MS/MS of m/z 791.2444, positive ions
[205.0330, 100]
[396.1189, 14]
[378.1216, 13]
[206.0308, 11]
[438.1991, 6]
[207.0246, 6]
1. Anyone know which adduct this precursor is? [2M+H]+
2. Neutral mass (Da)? 395.1191
3. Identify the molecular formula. C22H21NO4S
4. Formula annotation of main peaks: 205.0330 C11H9O2S+
5. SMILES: COc1ccc2sc(C(=O)N3CC(C(=O)O)C(c4ccccc4)C3)c(C)c2c1
6. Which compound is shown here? (3S,4R)-1-(5-methoxy-3-methyl-1-benzothiophene-2-carbonyl)-4-phenylpyrrolidine-3-carboxylic acid
7. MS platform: Bruker timsTOF Pro 2
8. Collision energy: 60 eV
9. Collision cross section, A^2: 272.3
